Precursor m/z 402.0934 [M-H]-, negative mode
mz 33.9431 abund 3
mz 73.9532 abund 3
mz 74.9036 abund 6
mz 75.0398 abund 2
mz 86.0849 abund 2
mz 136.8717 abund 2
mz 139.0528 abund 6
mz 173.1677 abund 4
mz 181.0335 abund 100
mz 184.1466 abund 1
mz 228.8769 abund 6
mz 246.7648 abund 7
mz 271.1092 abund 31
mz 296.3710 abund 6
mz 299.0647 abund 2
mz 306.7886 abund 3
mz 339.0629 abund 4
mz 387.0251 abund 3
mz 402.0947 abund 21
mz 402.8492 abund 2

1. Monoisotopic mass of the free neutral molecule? 403.1009
2. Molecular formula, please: C21H22ClNO3S
3. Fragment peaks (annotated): 181.0335 C9H9O2S-
4. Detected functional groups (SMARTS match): amide; sulfone; benzene ring; aryl chloride
5. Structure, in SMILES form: C1CCC(NC(=O)C2CCS(=O)(=O)c3ccccc32)(c2cccc(Cl)c2)C1
6. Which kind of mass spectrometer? Bruker timsTOF Pro 2
7. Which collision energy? stepped 20/40/60 eV
8. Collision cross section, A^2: 202.7
